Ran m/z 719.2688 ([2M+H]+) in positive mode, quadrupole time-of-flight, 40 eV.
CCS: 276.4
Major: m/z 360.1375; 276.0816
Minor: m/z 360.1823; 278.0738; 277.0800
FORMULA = C18H21N3O3S
PRECURSOR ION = C36H43N6O6S2+
FRAGMENTS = 360.1375 C18H22N3O3S+
RDBE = 10
NAME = 4-(3-cyclopropylmorpholine-4-carbonyl)-N-(4-methoxyphenyl)-1,3-thiazol-2-amine
SMILES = COc1ccc(Nc2nc(C(=O)N3CCOCC3C3CC3)cs2)cc1
